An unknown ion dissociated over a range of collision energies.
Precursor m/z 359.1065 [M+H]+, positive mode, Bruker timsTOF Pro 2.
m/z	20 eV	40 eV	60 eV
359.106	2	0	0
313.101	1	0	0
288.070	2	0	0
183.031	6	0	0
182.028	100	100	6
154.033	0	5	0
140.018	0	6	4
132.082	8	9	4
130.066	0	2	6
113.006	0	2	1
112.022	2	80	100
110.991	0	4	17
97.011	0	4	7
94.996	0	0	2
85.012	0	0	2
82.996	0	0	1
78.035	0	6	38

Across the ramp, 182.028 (C8H8NO2S+) is the base peak at the low end and 112.022 (C5H6NS+) at the high end.
1. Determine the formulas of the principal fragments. 182.028 C8H8NO2S+; 112.022 C5H6NS+; 110.991 C5H3OS+
2. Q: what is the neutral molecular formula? C18H18N2O4S
3. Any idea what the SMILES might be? CC(=O)NCc1ccc(C(=O)N2Cc3ccccc3CC2C(=O)O)s1
